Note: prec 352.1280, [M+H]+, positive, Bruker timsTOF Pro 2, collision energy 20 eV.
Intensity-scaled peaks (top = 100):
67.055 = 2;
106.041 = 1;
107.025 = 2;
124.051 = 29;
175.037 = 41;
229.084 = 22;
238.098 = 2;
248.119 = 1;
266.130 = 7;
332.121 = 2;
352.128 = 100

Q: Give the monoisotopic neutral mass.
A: 351.1195
Q: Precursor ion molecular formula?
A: C17H17F3N3O2+
Q: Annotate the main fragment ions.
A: 229.084 C12H12F3O+; 175.037 C8H6F3O+
Q: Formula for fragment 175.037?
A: C8H6F3O+
Q: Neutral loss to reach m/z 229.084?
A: C5H5N3O
Q: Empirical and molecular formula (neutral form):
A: C17H16F3N3O2
Q: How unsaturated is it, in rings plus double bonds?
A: 10
Q: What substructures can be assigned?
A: amide; benzene ring; trifluoromethyl
Q: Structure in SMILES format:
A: O=C(NCC1(c2cccc(OC(F)(F)F)c2)CCC1)c1cccnn1
